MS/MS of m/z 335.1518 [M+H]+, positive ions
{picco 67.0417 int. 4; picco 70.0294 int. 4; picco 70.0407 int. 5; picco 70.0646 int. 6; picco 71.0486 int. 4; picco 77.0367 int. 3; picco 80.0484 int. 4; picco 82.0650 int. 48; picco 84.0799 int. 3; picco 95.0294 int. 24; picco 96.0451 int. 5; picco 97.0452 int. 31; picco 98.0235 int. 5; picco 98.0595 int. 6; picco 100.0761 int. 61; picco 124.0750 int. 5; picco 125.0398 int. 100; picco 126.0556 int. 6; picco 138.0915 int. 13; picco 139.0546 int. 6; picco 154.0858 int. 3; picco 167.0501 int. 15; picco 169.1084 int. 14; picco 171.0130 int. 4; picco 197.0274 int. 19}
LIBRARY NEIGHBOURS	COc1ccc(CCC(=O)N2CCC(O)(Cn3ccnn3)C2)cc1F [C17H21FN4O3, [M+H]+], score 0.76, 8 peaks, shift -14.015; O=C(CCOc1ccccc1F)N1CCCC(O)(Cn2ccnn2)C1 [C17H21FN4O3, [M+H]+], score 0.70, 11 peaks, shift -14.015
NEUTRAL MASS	334.1441
FORMULA	C16H19FN4O3
GROUPS	amide, alcohol, benzene ring, pyrrolidine, aryl fluoride
SMILES	O=C(CCOc1ccc(F)cc1)N1CCC(O)(Cn2ccnn2)C1
NAME	3-(4-fluorophenoxy)-1-{3-hydroxy-3-[(1H-1,2,3-triazol-1-yl)methyl]pyrrolidin-1-yl}propan-1-one
INSTRUMENT	Bruker timsTOF Pro 2
COLLISION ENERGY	40 eV
CCS	177.3
